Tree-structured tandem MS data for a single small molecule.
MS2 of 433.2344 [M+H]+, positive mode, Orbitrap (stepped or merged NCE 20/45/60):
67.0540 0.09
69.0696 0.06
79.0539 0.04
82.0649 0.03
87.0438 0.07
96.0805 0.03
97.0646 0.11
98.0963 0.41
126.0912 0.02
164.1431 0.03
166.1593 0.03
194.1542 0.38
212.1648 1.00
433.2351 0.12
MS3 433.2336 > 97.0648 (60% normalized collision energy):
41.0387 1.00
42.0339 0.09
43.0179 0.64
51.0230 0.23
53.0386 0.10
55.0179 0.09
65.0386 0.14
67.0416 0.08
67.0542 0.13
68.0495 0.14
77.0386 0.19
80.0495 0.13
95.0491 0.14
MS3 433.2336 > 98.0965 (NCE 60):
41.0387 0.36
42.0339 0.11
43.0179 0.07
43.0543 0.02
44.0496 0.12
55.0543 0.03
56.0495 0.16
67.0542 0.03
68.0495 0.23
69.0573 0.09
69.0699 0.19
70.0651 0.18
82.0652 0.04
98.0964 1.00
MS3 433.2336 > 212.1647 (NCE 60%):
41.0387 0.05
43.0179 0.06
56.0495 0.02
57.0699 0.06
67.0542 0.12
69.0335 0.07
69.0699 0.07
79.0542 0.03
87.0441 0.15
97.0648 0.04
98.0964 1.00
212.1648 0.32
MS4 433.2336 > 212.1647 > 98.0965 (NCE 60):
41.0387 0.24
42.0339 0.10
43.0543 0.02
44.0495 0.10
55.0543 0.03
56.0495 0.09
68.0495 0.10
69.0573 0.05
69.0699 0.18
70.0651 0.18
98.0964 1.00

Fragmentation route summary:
C23H33N2O6+ -(C17H24N2O5)-> C6H9O+
C23H33N2O6+ -(C17H21NO6)-> C6H12N+
C23H33N2O6+ -(C11H11NO4)-> C12H22NO2+ -(C6H10O2)-> C6H12N+
{"formula": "C23H32N2O6", "class": "Benzisoxazoles", "smiles": "OC1(CN2CCC(COc3noc4cccc(OC5CCOC5)c34)CC2)CCOCC1"}
